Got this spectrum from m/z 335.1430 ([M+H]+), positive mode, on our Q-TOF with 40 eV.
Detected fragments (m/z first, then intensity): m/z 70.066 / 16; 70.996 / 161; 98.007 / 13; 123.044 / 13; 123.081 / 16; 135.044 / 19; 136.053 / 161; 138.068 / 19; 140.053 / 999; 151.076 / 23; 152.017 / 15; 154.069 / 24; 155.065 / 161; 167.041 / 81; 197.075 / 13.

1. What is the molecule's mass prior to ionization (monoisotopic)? 334.1351
2. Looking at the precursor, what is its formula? C17H23N2O3S+
3. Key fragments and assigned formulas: 155.065 C7H11N2S+; 140.053 C7H10NS+; 136.053 C8H8O2+
4. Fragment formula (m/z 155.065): C7H11N2S+
5. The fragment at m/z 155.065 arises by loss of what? C10H12O3
6. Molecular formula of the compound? C17H22N2O3S
7. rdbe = 8
8. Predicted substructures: amide, methoxy, benzene ring, thiazole
9. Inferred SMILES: COc1cc(C)ccc1OCC(=O)NCc1csc(C(C)C)n1
